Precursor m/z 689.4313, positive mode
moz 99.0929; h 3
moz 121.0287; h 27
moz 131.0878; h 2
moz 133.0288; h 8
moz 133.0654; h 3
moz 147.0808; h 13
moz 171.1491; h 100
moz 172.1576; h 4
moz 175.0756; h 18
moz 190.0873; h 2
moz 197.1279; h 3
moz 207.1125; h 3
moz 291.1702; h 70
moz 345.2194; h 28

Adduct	[2M+H]+
Formula	C20H28N2O3
Fragments	291.1702 C16H23N2O3+; 175.0756 C11H11O2+; 171.1491 C9H19N2O+; 147.0808 C10H11O+; 133.0288 C8H5O2+; 121.0287 C7H5O2+; 99.0929 C5H11N2+
Groups	amide, tertiary amine, benzene ring, piperazine
Smiles	O=C(c1ccccc1OCC1CC1)N1CCN(C2CCOCC2)CC1
Instrument	Bruker timsTOF Pro 2
Collision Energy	60 eV
Ccs	271.0
